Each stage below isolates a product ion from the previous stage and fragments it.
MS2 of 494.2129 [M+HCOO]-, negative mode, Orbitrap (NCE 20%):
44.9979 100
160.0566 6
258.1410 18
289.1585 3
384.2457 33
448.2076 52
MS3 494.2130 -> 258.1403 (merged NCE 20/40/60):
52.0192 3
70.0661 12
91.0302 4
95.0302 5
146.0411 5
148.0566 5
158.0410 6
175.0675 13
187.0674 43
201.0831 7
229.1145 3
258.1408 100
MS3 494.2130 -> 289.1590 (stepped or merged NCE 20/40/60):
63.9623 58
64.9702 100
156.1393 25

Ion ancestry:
C24H33FN3O5S- -(C9H16O5S)-> C15H17FN3-
FORMULA	C23H32FN3O3S
SMILES	CCCC(CCC)C(=O)N1CCCN(C2=NS(=O)(=O)C(c3ccc(F)cc3)=C2C)CC1
NAME	1-{4-[5-(4-FLUOROPHENYL)-4-METHYL-1,1-DIOXIDO-3-ISOTHIAZOLYL]-1,4-DIAZEPAN-1-YL}-2-PROPYL-1-PENTANONE
